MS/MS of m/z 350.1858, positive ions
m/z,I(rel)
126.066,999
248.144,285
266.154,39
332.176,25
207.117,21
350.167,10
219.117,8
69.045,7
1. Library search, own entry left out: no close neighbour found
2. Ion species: [M+H]+
3. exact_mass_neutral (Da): 349.1790
4. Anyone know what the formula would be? C21H23N3O2
5. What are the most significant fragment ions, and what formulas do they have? 266.154 C18H20NO+; 248.144 C18H18N+; 126.066 C5H8N3O+
6. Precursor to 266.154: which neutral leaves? C3H4N2O
7. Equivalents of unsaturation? 12
8. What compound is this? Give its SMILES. Cc1noc(CN2CCC(O)(c3ccc(-c4ccccc4)cc3)CC2)n1
9. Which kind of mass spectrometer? Orbitrap ID-X
10. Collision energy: NCE 20
